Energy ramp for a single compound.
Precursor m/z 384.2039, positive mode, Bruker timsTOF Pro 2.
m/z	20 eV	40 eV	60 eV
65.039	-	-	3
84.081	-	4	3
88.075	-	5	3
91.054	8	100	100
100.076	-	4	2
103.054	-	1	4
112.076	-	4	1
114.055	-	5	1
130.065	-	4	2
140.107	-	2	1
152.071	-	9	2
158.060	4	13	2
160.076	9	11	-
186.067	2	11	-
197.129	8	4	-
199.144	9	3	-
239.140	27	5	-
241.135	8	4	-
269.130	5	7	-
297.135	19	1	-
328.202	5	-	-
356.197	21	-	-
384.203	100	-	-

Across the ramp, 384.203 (C20H26N5O3+) is the base peak at the low end and 91.054 (C7H7+) at the high end.
- Adduct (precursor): [M+H]+
- Assigned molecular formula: C20H25N5O3
- Predicted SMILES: O=C(c1cn(Cc2ccccc2)nn1)N1CCCC(C(=O)N2CCOCC2)C1
